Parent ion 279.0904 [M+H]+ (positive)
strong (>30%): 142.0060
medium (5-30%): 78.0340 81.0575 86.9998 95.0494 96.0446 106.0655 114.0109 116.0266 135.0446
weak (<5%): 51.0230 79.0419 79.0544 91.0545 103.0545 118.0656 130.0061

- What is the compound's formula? C14H15ClN2O2
- Compound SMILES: Cn1cc(Cl)cc1C(=O)Nc1ccc(CCO)cc1
- Instrument: Orbitrap ID-X
- Energy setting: NCE 60
